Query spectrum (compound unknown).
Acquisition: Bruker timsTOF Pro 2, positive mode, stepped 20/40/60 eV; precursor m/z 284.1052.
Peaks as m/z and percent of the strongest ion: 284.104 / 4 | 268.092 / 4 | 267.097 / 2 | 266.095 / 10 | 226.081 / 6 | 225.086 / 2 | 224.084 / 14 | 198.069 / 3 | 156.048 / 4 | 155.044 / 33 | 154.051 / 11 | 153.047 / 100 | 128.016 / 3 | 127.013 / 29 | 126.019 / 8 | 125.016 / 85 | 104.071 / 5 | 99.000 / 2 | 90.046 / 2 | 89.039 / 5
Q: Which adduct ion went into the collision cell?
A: [M+H]+
Q: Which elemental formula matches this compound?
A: C14H18ClNO3
Q: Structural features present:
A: carboxylic acid; amide; benzene ring; aryl chloride
Q: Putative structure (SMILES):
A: CC(CC(=O)O)NC(=O)C(C)(C)c1cccc(Cl)c1
